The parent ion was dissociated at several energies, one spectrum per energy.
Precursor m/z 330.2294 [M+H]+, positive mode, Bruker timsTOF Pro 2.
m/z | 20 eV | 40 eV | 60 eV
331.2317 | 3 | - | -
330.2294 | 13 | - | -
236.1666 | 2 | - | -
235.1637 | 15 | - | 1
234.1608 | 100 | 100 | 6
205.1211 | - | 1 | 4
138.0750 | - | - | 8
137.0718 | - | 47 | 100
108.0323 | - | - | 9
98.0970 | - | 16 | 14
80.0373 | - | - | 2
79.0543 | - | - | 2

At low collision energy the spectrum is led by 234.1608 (C13H20N3O+); at high energy, 137.0718 (C7H9N2O+) takes over.
Fragments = 234.1608 C13H20N3O+; 137.0718 C7H9N2O+; 98.0970 C6H12N+
Formula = C18H27N5O
Smiles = CCCc1cc(C(=O)N2CCCCC2Cn2nc(C)cc2C)[nH]n1
